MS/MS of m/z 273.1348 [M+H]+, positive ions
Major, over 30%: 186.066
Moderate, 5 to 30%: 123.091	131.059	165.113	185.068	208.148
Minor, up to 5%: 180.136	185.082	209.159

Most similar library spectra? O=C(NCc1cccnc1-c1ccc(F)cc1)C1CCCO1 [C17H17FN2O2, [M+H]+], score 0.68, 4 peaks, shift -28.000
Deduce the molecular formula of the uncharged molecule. C14H16N4O2
Write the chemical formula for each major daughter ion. 186.066 C10H8N3O+; 185.082 C10H9N4+
Total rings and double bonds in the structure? 9
Structural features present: amide, alcohol, pyridine, pyrazole
Suggested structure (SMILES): c1(-c2cccnc2)nn(C)cc1C(=O)NC1CCC1O
Instrument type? Bruker timsTOF Pro 2
Energy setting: 40 eV
CCS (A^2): 188.4
